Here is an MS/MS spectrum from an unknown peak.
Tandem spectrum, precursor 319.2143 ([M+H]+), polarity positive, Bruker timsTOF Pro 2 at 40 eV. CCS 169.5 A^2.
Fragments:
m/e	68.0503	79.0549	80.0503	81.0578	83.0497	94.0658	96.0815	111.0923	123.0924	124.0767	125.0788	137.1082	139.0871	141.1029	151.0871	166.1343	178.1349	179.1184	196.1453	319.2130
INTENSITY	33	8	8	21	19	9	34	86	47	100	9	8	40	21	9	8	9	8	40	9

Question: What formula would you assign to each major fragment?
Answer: 196.1453 C10H18N3O+; 139.0871 C7H11N2O+; 124.0767 C7H10NO+; 123.0924 C7H11N2+; 111.0923 C6H11N2+
Question: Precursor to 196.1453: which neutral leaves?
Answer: C7H9NO
Question: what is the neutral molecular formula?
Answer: C17H26N4O2
Question: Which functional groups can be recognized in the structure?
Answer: secondary amine; pyrazole
Question: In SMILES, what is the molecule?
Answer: CCc1onc(C)c1CNC1CCOC1c1c(C)nn(C)c1C
Question: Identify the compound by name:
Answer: rac-(2R,3S)-N-[(5-ethyl-3-methyl-1,2-oxazol-4-yl)methyl]-2-(1,3,5-trimethyl-1H-pyrazol-4-yl)oxolan-3-amine
